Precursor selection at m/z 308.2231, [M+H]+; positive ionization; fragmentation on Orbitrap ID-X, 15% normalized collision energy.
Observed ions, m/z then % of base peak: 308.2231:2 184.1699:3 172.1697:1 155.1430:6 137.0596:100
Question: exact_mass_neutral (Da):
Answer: 307.2147
Question: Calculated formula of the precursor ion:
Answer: C18H30NO3+
Question: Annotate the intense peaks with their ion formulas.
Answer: 155.1430 C10H19O+; 137.0596 C8H9O2+
Question: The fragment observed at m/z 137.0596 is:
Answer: C8H9O2+
Question: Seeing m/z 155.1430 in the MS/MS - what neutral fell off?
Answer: C8H11NO2
Question: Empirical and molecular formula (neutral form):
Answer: C18H29NO3
Question: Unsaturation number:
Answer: 5
Question: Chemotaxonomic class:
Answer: Phenols
Question: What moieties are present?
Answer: amide, phenol, methoxy, benzene ring, long alkyl chain
Question: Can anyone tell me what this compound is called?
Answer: n-vanillyldecanamide
Question: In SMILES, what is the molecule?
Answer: CCCCCCCCCC(=O)NCc1ccc(O)c(OC)c1
